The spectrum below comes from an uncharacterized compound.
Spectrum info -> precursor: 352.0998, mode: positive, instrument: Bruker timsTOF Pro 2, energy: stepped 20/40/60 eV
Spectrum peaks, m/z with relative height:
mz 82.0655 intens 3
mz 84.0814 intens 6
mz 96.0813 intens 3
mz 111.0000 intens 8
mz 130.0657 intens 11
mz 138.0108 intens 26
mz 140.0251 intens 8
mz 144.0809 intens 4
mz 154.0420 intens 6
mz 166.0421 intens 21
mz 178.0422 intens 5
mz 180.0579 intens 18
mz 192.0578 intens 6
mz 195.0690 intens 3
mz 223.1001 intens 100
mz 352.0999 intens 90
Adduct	[M+H]+
Formula	C15H18ClN5OS
Smiles	O=C(CN1CCCN(c2ccccc2Cl)CC1)Nc1nncs1
